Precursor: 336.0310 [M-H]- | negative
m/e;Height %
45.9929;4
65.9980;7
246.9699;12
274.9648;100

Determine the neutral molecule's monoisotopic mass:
337.0385
Possible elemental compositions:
C15H13Cl2N3O2 (-0.6 ppm), C12H17FNO3PS2 (+3.3 ppm), C15H9F2NO6 (-4.5 ppm); 50 CHNOPSFCl formulas within 5 ppm
Suggest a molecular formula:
C15H13Cl2N3O2
Which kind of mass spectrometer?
Orbitrap ID-X
CE:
NCE 60%
